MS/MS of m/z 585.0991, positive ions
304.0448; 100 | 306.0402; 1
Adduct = [2M+Na]+
Formula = C13H15NO2S2
Fragments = 304.0448 C13H15NNaO2S2+
Instrument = Bruker timsTOF Pro 2
Collision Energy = 20 eV
Ccs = 236.1
